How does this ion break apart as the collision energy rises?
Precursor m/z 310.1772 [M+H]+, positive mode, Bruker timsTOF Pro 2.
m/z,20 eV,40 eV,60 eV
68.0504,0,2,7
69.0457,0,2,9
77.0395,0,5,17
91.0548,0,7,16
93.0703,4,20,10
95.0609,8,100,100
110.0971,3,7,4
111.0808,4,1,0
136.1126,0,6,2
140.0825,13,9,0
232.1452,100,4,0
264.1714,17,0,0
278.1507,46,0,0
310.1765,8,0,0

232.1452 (C13H18N3O+) dominates at low energy and 95.0609 (C5H7N2+) at high energy.
{"fragments": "278.1507 C14H20N3O3+, 264.1714 C14H22N3O2+, 232.1452 C13H18N3O+, 140.0825 C6H10N3O+, 95.0609 C5H7N2+, 93.0703 C7H9+, 91.0548 C7H7+, 77.0395 C6H5+", "formula": "C15H23N3O4", "smiles": "COC1CCCC(C(NC(=O)C(C)n2cccn2)C(=O)O)C1"}
